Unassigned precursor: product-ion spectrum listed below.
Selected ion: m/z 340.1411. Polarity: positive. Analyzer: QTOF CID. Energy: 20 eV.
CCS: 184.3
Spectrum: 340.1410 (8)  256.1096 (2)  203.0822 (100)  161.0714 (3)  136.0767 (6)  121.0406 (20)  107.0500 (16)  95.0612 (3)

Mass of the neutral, [M+H]+ basis: 340.1411 - 1.0073 = 339.1338 Da
Filtering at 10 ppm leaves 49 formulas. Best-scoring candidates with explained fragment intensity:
C14H18FN5O4 -1.4 ppm, 100%
C17H17N5O3 +2.0 ppm, 100%
C15H22N3O4P -2.9 ppm, 100%
Fragment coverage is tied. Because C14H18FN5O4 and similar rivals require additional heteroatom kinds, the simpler C17H17N5O3 is chosen (+2.0 ppm; RDBE 12).
Main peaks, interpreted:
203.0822 C11H11N2O2+, loss of C6H7N3O
136.0767 C8H10NO+, loss of C9H8N4O2
121.0406 C6H5N2O+, loss of C11H13N3O2
107.0500 C7H7O+, loss of C10H11N5O2
95.0612 C5H7N2+, loss of C12H11N3O3
Parts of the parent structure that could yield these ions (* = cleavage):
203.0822 *C(c1noc(C)n1)c1ccccc1OC
136.0767 *NC(*)c1ccccc1OC
121.0406 *C(=O)Nc1cccnc1
107.0500 *c1ccccc1OC
It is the C17H17N5O3 compound drawn as COc1ccccc1C(NC(=O)Nc1cccnc1)c1noc(C)n1.
